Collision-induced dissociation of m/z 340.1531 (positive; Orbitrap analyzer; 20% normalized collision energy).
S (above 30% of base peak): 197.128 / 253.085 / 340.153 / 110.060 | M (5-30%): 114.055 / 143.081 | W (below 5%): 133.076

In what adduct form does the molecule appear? [M+H]+. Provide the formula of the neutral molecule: C15H22ClN5O2. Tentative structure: C1CC(N(C)c2ncc(Cl)cn2)CCN1C(=O)N1CCOCC1. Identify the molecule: 5-chloro-N-methyl-N-[1-(morpholine-4-carbonyl)piperidin-4-yl]pyrimidin-2-amine.
